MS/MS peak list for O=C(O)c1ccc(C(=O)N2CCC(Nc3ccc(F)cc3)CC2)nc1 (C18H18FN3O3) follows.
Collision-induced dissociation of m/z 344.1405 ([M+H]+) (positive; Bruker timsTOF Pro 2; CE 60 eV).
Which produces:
INTENSE [over 30%] | 122.0242
MODERATE [5 to 30%] | 78.0345, 94.0295, 140.0347
FAINT [up to 5%] | 95.0134
